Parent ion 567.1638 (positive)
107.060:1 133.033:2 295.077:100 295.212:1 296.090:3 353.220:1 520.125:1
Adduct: [2M+Na]+
Neutral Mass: 272.0885
Formula: C11H11F3N4O
Smiles: N#CCCCNC(=O)Nc1cc(C(F)(F)F)ccn1
Instrument: Bruker timsTOF Pro 2
Collision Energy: 20/40/60 eV combined
